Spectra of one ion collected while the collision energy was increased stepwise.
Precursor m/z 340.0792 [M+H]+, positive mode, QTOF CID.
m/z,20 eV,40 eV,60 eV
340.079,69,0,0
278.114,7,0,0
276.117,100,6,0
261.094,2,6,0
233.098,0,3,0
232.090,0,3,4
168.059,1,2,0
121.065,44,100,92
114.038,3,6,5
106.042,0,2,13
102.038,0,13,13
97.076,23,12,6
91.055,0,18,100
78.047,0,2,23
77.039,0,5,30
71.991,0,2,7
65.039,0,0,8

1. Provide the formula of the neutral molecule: C14H17N3O3S2
2. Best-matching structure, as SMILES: COc1cccc(CS(=O)(=O)c2nnc(N3CCCC3)s2)c1
3. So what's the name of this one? 2-[(3-methoxyphenyl)methanesulfonyl]-5-(pyrrolidin-1-yl)-1,3,4-thiadiazole
